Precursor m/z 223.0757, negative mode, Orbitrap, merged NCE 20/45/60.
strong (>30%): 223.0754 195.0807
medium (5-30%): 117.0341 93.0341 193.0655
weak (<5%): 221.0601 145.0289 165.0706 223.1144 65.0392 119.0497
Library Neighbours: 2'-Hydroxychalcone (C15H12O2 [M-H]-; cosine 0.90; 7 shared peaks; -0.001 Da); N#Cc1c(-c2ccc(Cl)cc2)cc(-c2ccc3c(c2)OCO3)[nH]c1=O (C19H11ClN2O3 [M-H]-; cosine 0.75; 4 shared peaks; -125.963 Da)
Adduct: [M-H]-
Formula: C15H12O2
Fragments: 195.0807 C14H11O-; 117.0341 C8H5O-; 93.0341 C6H5O-
Smiles: O=C(C=Cc1ccccc1O)c1ccccc1
Name: 2-Hydroxychalcone
